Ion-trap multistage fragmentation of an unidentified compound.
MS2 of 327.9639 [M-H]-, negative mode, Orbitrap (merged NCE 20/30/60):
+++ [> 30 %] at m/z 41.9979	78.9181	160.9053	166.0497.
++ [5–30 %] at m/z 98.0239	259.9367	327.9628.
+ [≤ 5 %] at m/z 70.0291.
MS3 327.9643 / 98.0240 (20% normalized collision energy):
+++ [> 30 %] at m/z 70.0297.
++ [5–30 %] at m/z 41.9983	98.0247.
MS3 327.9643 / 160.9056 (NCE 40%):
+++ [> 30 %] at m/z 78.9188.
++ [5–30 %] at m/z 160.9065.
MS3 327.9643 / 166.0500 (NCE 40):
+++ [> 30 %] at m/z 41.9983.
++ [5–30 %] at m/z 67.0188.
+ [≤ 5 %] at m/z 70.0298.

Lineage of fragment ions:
C12H11BrNO3S-, minus C8H7BrOS gives C4H4NO2-
C12H11BrNO3S-, minus C8H9NO3 gives C4H2BrS-
C12H11BrNO3S-, minus C4H3BrS gives C8H8NO3-
Q: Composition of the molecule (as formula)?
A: C12H12BrNO3S
Q: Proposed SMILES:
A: s1cc(Br)cc1C(=O)NCC(C)(O)c1ccco1
